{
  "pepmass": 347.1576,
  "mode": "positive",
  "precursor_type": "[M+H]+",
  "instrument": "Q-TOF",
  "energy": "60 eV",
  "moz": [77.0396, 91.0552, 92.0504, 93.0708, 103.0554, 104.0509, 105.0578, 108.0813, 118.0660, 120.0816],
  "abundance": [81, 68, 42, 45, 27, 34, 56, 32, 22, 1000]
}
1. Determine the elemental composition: C19H20F2N2O2
2. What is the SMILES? Cc1cc(C)c(CNC(=O)C2Cc3ccccc3OC2C(F)F)cn1
